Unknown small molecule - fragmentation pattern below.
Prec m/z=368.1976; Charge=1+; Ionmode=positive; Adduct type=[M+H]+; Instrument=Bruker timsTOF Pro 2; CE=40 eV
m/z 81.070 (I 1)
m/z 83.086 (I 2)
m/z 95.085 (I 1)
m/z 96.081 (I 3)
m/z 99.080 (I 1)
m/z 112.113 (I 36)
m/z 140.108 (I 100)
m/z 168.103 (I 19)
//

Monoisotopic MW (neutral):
367.1896
Precursor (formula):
C21H26N3O3+
Identify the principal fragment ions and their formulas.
168.103 C9H14NO2+; 140.108 C8H14NO+; 112.113 C7H14N+
Precursor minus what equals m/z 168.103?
C12H12N2O
Predicted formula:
C21H25N3O3
Output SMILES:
O=C(CN1CCCCCCC1=O)Nc1cccc(OCc2ccccn2)c1
